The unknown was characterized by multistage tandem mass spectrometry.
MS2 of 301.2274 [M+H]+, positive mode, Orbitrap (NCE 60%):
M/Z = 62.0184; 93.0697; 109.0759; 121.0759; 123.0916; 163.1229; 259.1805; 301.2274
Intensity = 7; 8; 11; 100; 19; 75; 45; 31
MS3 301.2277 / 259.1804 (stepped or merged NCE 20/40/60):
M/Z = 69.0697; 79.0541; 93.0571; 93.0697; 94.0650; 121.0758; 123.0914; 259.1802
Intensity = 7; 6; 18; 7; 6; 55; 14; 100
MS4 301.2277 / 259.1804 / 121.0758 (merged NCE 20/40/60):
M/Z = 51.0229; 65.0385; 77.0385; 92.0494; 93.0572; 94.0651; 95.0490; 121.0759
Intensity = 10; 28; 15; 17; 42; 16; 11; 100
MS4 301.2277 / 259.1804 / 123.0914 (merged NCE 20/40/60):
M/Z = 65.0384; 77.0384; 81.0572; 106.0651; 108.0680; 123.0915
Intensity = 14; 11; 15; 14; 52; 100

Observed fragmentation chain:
C19H29N2O+, minus C3H6 gives C16H23N2O+, minus C9H14O gives C7H9N2+
{"formula": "C19H28N2O", "smiles": "O=C(CCC1CCCCC1)Nc1cccc(N2CCCC2)c1"}
